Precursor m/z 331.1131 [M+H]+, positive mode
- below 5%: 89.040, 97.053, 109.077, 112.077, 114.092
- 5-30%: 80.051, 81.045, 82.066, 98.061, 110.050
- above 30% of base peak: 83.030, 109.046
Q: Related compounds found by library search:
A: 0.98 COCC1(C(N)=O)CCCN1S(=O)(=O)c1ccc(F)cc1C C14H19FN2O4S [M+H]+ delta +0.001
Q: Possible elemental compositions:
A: C11H20F2N2O5S (-0.8 ppm), C14H19FN2O4S (+2.6 ppm), C17H15F5O (+4.6 ppm), C15H12F2N6O (+5.3 ppm), C11H23FN2O4S2 (-7.6 ppm); 75 CHNOPSFCl formulas within 10 ppm
Q: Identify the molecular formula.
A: C14H19FN2O4S
Q: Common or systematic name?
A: 1-(5-fluoro-2-methylbenzenesulfonyl)-2-(methoxymethyl)pyrrolidine-2-carboxamide
Q: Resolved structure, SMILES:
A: COCC1(C(N)=O)CCCN1S(=O)(=O)c1cc(F)ccc1C
Q: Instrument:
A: Bruker timsTOF Pro 2
Q: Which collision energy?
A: 60 eV
Q: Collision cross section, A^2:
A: 165.4
